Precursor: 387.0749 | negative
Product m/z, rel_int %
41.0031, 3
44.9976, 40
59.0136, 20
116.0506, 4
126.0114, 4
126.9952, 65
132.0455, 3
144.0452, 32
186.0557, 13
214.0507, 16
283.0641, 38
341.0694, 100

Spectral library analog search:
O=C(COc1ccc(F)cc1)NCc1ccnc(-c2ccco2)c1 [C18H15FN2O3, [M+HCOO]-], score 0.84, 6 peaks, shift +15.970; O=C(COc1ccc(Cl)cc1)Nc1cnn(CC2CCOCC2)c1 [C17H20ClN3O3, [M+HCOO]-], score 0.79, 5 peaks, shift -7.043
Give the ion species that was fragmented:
[M+HCOO]-
exact_mass_neutral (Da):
342.0771
MolecularFormula:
C18H15ClN2O3
Determine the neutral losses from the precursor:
CH2O2 (formic acid from the adduct) to 341.0694
What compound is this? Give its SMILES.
O=C(COc1ccc(Cl)cc1)NCc1cncc(-c2ccco2)c1
Instrument:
Orbitrap ID-X, MSn scans merged into one pseudo-MS2
Energy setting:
NCE 15/20/40/60 merged
